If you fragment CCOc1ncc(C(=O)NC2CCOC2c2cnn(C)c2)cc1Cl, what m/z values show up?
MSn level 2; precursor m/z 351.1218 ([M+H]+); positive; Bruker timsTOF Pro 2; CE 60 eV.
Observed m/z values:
Product m/z & RelativeIntensity & Annotation \\
72.9846 & 29 &  \\
95.0611 & 4 & C5H7N2+ \\
99.9953 & 12 & C4H3ClN+ \\
100.9796 & 2 &  \\
109.0768 & 2 & C6H9N2+ \\
127.9905 & 59 & C5H3ClNO+ \\
155.9859 & 100 & C6H3ClNO2+ \\
CCS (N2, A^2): 193.7
